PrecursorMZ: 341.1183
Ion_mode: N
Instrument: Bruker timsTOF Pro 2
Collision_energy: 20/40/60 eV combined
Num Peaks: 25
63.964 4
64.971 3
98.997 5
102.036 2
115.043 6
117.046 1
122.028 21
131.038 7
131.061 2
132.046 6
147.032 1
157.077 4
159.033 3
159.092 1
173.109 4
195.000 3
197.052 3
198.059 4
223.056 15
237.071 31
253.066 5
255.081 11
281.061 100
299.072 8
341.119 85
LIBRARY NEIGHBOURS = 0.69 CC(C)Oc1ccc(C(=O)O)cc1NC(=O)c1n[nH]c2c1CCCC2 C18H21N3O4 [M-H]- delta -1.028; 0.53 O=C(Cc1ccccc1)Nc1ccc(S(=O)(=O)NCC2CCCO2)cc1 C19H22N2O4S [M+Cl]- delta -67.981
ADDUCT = [M-H]-
NEUTRAL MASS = 342.1249
FORMULA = C15H22N2O5S
PRECURSOR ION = C15H21N2O5S-
FRAGMENTS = 281.061 C12H13N2O4S-; 237.071 C11H13N2O2S-; 122.028 C3H8NO2S-
GROUPS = ester; amide; sulfonamide; benzene ring
SMILES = CC(C)NS(=O)(=O)c1cccc(C(=O)NCC(=O)OC(C)C)c1
